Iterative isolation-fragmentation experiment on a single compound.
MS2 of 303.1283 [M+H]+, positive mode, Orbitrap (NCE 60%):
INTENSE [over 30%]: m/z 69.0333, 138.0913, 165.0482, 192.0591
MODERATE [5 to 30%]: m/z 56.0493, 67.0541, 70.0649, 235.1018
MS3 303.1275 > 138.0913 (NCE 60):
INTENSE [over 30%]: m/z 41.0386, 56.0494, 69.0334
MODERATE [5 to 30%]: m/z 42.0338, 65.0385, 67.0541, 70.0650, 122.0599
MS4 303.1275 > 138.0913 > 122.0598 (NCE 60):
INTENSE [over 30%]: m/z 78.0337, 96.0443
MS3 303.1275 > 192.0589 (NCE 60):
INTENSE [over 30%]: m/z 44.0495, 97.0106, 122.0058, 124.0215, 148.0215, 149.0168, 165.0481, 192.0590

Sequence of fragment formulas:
C15H19N4OS+ -(C7H7N3S)-> C8H12NO+ -(CH4)-> C7H8NO+
C15H19N4OS+ -(C6H9NO)-> C9H10N3S+
FORMULA: C15H18N4OS
SMILES: Cc1csc2c(N3CCN(C(=O)C4CC4)CC3)ncnc12
NAME: 1-cyclopropanecarbonyl-4-{7-methylthieno[3,2-d]pyrimidin-4-yl}piperazine
